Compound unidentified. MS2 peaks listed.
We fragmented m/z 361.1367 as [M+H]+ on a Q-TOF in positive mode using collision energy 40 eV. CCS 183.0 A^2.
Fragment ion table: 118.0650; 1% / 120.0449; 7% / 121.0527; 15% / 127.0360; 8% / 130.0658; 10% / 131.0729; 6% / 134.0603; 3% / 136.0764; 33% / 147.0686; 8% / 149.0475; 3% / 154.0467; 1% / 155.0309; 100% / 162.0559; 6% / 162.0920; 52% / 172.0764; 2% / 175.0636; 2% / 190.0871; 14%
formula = C19H18F2N2O3
smiles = COc1ccccc1N1CCC(NC(=O)c2cc(F)c(C)cc2F)C1=O
